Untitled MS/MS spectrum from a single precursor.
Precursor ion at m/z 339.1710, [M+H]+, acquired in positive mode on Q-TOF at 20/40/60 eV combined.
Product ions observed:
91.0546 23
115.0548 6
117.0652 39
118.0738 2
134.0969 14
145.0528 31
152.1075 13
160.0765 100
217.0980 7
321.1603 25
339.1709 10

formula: C20H22N2O3
name: N-(2-hydroxy-3-phenylpropyl)-2-(5-methoxy-1H-indol-3-yl)acetamide
smiles: COc1ccc2[nH]cc(CC(=O)NCC(O)Cc3ccccc3)c2c1
